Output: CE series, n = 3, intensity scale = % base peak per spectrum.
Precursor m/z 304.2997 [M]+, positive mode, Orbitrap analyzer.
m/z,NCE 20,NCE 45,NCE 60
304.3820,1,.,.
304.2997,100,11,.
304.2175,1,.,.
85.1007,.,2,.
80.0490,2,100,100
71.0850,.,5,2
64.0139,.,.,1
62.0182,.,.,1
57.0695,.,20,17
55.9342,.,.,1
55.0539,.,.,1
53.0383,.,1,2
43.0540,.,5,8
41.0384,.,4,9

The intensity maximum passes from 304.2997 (C21H38N+) at low energy to 80.0490 (C5H6N+) at high energy.
fragments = 80.0490 C5H6N+; 57.0695 C4H9+
formula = C21H38N+
smiles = CCCCCCCCCCCCCCCC[n+]1ccccc1
name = Cetylpyridinium
